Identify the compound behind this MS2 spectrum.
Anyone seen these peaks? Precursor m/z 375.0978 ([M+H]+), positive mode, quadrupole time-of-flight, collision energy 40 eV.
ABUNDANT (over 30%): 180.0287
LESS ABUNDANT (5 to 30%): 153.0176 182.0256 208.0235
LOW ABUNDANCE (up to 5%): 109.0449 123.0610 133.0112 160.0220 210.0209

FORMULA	C19H16F2N2O2S
RDBE	12
SMILES	O=C(Cn1c(-c2ccccc2F)csc1=O)NCCc1ccc(F)cc1
